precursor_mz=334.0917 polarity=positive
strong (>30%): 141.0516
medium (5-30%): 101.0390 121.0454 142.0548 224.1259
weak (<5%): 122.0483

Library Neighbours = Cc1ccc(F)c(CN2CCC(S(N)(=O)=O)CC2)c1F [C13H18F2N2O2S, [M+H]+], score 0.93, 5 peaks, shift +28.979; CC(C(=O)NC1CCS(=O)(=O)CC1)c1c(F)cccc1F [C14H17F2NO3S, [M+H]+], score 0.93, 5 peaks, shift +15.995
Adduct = [M+H]+
Formula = C14H17F2NO4S
Groups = carboxylic acid; sulfonamide; benzene ring; piperidine; aryl fluoride
Smiles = O=C(O)C1CCCN(S(=O)(=O)CCc2c(F)cccc2F)C1
Name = 1-[2-(2,6-difluorophenyl)ethanesulfonyl]piperidine-3-carboxylic acid
Instrument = Bruker timsTOF Pro 2
Collision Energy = 40 eV
Ccs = 165.2
